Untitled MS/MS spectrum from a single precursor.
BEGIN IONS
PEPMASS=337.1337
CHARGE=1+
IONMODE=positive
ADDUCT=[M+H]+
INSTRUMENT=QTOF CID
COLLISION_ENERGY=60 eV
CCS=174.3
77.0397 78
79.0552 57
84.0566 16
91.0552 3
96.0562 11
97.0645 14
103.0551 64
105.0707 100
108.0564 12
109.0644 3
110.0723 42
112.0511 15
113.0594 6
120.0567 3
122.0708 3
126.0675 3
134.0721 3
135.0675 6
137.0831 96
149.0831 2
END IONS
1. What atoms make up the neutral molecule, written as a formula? C15H20N4O3S
2. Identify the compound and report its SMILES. CCc1ccccc1S(=O)(=O)N1CCOC(c2nc(C)n[nH]2)C1
3. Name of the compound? 4-(2-ethylbenzenesulfonyl)-2-(3-methyl-1H-1,2,4-triazol-5-yl)morpholine
